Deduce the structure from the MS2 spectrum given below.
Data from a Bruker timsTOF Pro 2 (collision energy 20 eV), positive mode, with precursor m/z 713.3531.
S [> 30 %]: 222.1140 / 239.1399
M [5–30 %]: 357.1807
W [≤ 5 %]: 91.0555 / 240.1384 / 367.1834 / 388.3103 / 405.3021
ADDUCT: [2M+H]+
FORMULA: C20H24N2O4
SMILES: CCNC(=O)COc1ccc(CNC2COc3ccccc32)cc1OC
NAME: 2-(4-{[(2,3-dihydro-1-benzofuran-3-yl)amino]methyl}-2-methoxyphenoxy)-N-ethylacetamide
